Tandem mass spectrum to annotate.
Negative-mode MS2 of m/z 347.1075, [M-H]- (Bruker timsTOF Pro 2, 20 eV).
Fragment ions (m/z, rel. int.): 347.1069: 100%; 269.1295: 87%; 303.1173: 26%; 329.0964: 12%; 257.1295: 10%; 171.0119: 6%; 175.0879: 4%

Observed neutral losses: H2O (water) to 329.0964, CO2 (carbon dioxide) to 303.1173. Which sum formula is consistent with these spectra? C17H20N2O4S. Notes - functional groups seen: carboxylic acid; amide; lactam; thioether; benzene ring. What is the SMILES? OC(=O)C1(CC(=O)Nc2cccc(N3CCCC3=O)c2)CCSC1. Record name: 3-({[3-(2-oxopyrrolidin-1-yl)phenyl]carbamoyl}methyl)thiolane-3-carboxylic acid.
